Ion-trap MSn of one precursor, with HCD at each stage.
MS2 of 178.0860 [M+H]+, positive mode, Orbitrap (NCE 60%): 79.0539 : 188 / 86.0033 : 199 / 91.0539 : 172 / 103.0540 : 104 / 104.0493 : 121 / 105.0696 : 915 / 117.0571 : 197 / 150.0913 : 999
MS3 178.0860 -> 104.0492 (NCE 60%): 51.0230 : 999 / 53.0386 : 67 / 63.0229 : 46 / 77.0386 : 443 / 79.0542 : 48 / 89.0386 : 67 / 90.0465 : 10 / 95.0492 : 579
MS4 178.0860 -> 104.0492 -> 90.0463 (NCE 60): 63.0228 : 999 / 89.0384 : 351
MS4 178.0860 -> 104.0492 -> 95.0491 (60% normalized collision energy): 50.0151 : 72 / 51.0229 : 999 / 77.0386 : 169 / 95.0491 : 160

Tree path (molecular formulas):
C10H12NO2+ -(C3H6O2)-> C7H6N+ -(N)-> C7H6+
formula: C10H11NO2
smiles: O=C(O)c1cc2c(cn1)CCCC2
